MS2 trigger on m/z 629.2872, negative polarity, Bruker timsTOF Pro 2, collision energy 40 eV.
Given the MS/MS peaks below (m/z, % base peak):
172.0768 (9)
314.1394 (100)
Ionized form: [2M-H]-
Which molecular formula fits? C18H21NO4
Formula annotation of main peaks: 314.1394 C18H20NO4-; 172.0768 C11H10NO-
Candidate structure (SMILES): O=C(O)CC1(NC(=O)C2C3Cc4ccccc4C32)CCOCC1
State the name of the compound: 2-(4-{1H,1aH,6H,6aH-cyclopropa[a]indene-1-amido}oxan-4-yl)acetic acid
